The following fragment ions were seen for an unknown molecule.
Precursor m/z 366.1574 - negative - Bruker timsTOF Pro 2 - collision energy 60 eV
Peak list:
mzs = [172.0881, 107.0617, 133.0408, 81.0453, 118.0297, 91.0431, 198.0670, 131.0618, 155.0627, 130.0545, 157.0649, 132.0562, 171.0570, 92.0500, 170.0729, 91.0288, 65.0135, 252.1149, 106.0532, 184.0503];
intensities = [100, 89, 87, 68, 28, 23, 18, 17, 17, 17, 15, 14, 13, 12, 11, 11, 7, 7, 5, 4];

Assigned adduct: [M-H]-. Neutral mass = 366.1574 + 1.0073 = 367.1647 Da.
The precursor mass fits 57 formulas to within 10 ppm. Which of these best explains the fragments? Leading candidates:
C19H21N5O3 +0.6 ppm, 100%
C17H26N3O4P -3.9 ppm, 100%
C18H26ClN3O3 -4.3 ppm, 100%
Rather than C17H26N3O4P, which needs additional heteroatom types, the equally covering C19H21N5O3 is selected (+0.6 ppm, RDBE 12).
Main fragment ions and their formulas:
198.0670 C11H8N3O-, loss of C8H12N2O2
172.0881 C10H10N3-, loss of C9H10N2O3
133.0408 C7H5N2O-, loss of C12H15N3O2
118.0297 C7H4NO-, loss of C12H16N4O2
107.0617 C6H7N2-, loss of C13H13N3O3
91.0431 C6H5N-, loss of C13H15N4O3
81.0453 C4H5N2-, loss of C15H15N3O3
Putative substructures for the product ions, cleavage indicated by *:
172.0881 *Nc1cccc(-n2ncc(*)c2C)c1
118.0297 *C(=O)Nc1cccc(*)c1
107.0617 *c1c(C)nn(C)c1C
91.0431 *Nc1cccc(*)c1
Candidate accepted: Cc1nn(C)c(C)c1CC(=O)Nc1cccc(-n2ncc(C(=O)O)c2C)c1, C19H21N5O3.
